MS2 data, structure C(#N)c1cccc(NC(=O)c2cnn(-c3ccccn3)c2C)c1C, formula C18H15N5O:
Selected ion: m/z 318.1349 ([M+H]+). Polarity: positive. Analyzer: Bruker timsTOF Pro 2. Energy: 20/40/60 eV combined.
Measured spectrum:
above 30% of base peak: [186.0675 [C10H8N3O+] / 318.1354 [C18H16N5O+]]
5-30%: [78.0348 [C5H4N+] / 131.0624 [C8H7N2+] / 145.0412 [C8H5N2O+] / 160.0882 [C9H10N3+]]
CCS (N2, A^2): 182.3
